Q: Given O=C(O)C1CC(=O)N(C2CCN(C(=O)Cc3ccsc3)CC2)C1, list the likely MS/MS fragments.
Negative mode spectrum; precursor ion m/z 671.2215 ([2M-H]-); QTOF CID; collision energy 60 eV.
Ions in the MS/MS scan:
mz,intensity,formula
122.991,118,C6H3OS-
125.072,34,C6H9N2O-
167.120,362,C9H15N2O-
181.098,22,C9H13N2O2-
211.109,215,C10H15N2O3-
291.117,131,C15H19N2O2S-
305.096,50,C15H17N2O3S-
335.107,999,C16H19N2O4S-
CCS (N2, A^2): 247.4
